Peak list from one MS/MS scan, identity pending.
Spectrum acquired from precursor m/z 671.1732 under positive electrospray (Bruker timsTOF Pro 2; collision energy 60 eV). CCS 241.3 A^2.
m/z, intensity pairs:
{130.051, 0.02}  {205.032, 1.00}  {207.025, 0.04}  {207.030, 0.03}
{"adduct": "[2M+H]+", "formula": "C16H17NO5S", "name": "4-(5-methoxy-3-methyl-1-benzothiophene-2-carbonyl)morpholine-2-carboxylic acid", "smiles": "COc1ccc2sc(C(=O)N3CCOC(C(=O)O)C3)c(C)c2c1"}
